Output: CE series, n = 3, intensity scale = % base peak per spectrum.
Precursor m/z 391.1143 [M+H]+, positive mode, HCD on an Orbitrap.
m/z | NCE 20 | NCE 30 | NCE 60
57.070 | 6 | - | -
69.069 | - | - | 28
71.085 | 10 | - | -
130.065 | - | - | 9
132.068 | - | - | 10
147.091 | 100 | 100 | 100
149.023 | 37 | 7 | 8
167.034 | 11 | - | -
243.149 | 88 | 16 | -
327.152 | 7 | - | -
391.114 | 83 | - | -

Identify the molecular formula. C19H22N2O3S2. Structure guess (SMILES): O=C(Nc1ccc2c(c1)CCCN2S(=O)(=O)c1cccs1)C1CCCC1.
